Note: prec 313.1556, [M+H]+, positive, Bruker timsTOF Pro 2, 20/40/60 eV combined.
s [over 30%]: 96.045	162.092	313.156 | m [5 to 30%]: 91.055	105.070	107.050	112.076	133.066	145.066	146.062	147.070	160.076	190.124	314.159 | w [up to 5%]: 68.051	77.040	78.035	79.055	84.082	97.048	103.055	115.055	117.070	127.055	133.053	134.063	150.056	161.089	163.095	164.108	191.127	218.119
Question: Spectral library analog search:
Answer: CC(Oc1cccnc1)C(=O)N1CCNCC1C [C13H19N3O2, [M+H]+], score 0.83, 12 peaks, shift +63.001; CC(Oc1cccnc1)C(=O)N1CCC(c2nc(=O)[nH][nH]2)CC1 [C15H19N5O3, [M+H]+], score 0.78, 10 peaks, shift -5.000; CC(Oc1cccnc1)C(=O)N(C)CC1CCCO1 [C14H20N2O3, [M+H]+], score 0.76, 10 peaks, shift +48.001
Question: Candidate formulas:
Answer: C15H21FN2O4 (-0.7 ppm), C17H25ClO3 (-2.9 ppm), C18H20N2O3 (+3.0 ppm), C12H22F2N2O5 (-4.3 ppm), C13H21ClN6O (+5.7 ppm); 36 CHNOPSFCl formulas within 10 ppm
Question: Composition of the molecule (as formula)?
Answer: C18H20N2O3
Question: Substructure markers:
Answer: 91.055 = benzyl/tropylium
Question: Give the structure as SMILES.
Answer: CC(Oc1cccnc1)C(=O)N1Cc2ccccc2OCC1C
